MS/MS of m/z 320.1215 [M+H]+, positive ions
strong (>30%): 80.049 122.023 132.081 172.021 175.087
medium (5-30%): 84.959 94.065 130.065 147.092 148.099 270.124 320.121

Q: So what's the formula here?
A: C16H15F2N3O2
Q: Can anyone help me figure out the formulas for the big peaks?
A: 175.087 C10H11N2O+, 172.021 C7H4F2NO2+, 148.099 C9H12N2+, 147.092 C9H11N2+, 132.081 C9H10N+, 130.065 C9H8N+, 122.023 C6H4NO2+, 80.049 C5H6N+
Q: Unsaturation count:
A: 10
Q: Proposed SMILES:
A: O=C(c1ccc(OC(F)F)nc1)N1CCCC1c1ccncc1
Q: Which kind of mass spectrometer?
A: Orbitrap ID-X
Q: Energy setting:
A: 45% (normalized)
